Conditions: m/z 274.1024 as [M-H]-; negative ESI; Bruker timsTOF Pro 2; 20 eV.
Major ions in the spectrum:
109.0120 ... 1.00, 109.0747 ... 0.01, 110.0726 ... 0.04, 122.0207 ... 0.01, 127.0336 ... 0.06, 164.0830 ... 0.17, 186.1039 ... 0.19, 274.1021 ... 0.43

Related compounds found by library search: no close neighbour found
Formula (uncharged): C14H17N3OS
Which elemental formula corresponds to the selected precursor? C14H16N3OS-
Which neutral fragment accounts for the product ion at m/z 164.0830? C6H6S
SMILES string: c1ccc(SC(C)C(=O)Nc2cc(C)nn2C)cc1
